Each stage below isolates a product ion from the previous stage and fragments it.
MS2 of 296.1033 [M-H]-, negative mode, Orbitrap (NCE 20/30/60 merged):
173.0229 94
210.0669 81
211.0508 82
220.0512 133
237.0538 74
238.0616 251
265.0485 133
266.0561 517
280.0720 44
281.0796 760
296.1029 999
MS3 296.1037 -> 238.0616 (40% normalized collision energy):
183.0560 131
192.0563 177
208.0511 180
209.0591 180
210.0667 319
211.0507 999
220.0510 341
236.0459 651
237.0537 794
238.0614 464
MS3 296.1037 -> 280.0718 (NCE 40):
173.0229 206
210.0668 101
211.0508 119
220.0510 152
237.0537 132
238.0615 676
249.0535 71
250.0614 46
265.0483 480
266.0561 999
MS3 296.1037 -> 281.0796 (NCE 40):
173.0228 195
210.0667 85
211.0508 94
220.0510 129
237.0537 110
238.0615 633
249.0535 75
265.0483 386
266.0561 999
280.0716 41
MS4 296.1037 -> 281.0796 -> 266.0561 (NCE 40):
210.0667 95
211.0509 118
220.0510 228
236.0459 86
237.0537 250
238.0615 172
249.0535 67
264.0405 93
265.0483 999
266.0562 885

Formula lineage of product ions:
C16H14N3O3- -(C3H6O)-> C13H8N3O2-
C16H14N3O3- -(CH4)-> C15H10N3O3-
C16H14N3O3- -(CH3)-> C15H11N3O3- -(CH3)-> C14H8N3O3-
1. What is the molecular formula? C16H15N3O3
2. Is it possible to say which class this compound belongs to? Diazanaphthalenes / Benzodiazines
3. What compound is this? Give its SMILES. COc1cc2ncnc(Nc3ccc(O)cc3)c2cc1OC
4. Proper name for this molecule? JANEX-1
